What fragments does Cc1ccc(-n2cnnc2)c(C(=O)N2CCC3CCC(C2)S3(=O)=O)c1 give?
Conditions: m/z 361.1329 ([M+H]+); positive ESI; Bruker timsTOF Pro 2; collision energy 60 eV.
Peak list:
dominant (>30%): 104.0502 [C7H6N+]	159.0558	186.0668 [C10H8N3O+]. intermediate (5-30%): 77.0392 [C6H5+]	116.0501 [C8H6N+]	130.0656 [C9H8N+]	131.0612	144.0449 [C9H6NO+].
Ion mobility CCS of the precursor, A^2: 180.5
